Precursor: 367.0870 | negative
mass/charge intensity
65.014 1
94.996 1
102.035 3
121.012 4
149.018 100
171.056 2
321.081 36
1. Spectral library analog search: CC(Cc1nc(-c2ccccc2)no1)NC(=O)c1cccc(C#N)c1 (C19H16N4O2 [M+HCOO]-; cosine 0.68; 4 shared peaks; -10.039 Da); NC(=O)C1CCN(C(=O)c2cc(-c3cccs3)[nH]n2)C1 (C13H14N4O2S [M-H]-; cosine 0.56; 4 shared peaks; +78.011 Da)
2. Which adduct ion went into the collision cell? [M+HCOO]-
3. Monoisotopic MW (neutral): 322.0888
4. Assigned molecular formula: C17H14N4OS
5. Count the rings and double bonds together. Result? 13
6. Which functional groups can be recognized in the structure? amide, nitrile, benzene ring, thiophene, pyrazole
7. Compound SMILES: N#Cc1cccc(C(=O)NCCn2ccc(-c3cccs3)n2)c1
8. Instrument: Orbitrap ID-X, MSn scans merged into one pseudo-MS2
9. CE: merged NCE 15/20/40/60
